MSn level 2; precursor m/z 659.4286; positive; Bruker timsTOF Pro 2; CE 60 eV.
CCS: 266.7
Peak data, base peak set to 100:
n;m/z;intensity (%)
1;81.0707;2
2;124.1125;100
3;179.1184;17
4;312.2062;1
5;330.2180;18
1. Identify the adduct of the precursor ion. [2M+H]+
2. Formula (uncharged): C19H27N3O2
3. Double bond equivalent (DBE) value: 8
4. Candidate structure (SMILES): Cc1cc(NC(=O)C2CC3CCCCC3N2)ccc1C(=O)N(C)C
5. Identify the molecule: N-[4-(dimethylcarbamoyl)-3-methylphenyl]-octahydro-1H-indole-2-carboxamide
